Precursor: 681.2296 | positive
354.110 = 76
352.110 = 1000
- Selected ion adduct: [2M+Na]+
- Monoisotopic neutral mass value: 329.1198
- Which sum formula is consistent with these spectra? C17H19N3O2S
- Proposed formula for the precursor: C34H38N6NaO4S2+
- Which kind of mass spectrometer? Bruker timsTOF Pro 2
- CE: 20 eV
- CCS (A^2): 248.0
